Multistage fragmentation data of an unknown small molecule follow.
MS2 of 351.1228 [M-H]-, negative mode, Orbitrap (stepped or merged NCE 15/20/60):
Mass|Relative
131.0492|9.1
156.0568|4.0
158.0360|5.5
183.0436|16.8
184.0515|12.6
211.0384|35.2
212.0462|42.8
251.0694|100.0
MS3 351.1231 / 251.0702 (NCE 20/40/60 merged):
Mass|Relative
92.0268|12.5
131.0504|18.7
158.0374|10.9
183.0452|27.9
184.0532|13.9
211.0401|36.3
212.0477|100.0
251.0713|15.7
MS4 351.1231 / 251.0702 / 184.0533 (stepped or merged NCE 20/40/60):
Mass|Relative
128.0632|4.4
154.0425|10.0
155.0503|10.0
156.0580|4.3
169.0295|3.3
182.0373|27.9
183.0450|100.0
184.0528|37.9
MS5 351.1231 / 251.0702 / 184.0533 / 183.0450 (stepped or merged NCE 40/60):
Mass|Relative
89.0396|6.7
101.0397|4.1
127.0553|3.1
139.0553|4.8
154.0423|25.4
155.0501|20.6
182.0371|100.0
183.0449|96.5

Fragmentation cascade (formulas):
C21H19O5-, minus C5H8O2 gives C16H11O3-, minus C4H3O gives C12H8O2-, minus H gives C12H7O2-
- Suggest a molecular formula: C21H20O5
- Deduced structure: C#CCOc1ccc(C(=O)c2ccc(OCCCCC(=O)O)cc2)cc1
